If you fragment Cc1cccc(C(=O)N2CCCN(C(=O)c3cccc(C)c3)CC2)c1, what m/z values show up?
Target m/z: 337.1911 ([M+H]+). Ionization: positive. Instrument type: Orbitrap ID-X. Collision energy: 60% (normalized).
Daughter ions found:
mz: 65.0383, int: 2.1 "C5H5+"
mz: 91.0539, int: 22.2 "C7H7+"
mz: 109.0644, int: 25.7
mz: 119.0488, int: 100.0 "C8H7O+"
mz: 119.0596, int: 14.5 "C7H7N2+"
